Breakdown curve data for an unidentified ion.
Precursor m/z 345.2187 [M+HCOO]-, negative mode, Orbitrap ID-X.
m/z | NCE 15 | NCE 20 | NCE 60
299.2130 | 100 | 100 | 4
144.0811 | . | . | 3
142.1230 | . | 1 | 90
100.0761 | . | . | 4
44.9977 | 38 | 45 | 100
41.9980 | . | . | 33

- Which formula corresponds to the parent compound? C19H28N2O
- Any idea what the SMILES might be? CCCC(CCC)C(=O)NCCc1c[nH]c2ccc(C)cc12
